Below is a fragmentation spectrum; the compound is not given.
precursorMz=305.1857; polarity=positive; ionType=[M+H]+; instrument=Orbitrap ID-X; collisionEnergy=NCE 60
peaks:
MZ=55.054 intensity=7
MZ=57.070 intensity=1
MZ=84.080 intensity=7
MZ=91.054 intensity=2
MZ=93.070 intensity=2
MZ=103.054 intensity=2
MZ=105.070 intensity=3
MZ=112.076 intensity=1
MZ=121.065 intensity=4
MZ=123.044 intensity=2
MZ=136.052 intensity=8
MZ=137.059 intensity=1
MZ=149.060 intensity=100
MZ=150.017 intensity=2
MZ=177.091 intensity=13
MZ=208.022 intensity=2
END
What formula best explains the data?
C17H24N2O3
Inferred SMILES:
CCC(NC(=O)C1CCCNC1)c1ccc2c(c1)OCCO2
